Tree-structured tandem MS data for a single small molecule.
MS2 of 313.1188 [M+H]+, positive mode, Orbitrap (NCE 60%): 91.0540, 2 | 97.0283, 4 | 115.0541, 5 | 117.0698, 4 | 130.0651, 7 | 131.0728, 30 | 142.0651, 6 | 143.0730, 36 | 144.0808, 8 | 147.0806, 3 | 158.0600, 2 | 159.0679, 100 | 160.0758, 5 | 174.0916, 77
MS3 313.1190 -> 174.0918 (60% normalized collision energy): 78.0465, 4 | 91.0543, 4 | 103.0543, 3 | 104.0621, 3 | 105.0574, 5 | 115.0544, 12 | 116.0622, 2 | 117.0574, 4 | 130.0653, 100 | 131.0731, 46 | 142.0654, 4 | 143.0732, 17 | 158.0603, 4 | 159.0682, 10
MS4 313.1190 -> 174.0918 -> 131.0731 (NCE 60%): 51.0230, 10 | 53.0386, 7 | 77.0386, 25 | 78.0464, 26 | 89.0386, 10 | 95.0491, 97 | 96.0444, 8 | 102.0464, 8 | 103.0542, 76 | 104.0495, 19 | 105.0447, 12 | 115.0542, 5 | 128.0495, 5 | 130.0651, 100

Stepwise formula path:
C17H17N2O4+ -(C6H5NO3)-> C11H12NO+ -(C2H3O)-> C9H9N+
FORMULA	C17H16N2O4
CLASS	Indoles and derivatives / Indoles
SMILES	COc1ccc2[nH]cc(CCNC(=O)c3cc(=O)cco3)c2c1
NAME	Piromelatine
